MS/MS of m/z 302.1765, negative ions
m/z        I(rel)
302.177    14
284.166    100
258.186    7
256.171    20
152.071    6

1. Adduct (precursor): [M-H]-
2. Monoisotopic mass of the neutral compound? 303.1834
3. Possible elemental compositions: C18H25NO3 (+1.1 ppm), C15H26FNO4 (-2.7 ppm), C13H26ClN5O (+3.9 ppm); 7 CHNOPSFCl formulas within 5 ppm
4. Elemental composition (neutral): C18H25NO3
5. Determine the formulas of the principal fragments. 284.166 C18H22NO2-; 258.186 C17H24NO-; 256.171 C17H22NO-
6. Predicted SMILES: CC(CCc1ccccc1)NC(=O)C1CCCCC1C(=O)O
7. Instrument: Orbitrap ID-X
8. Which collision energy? 30% (normalized)
